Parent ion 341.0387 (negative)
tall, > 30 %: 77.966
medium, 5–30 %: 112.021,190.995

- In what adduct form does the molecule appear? [M-H]-
- What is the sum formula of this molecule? C12H14N4O4S2
- Main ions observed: 190.995 C5H7N2O2S2-; 112.021 C5H6NS-; 77.966 NO2S-
- Double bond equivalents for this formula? 8
- Resolved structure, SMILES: CCc1ncc(S(=O)(=O)NC(Cc2ncccn2)C(=O)O)s1
- MS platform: Bruker timsTOF Pro 2
- CE: 60 eV
- CCS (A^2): 172.1
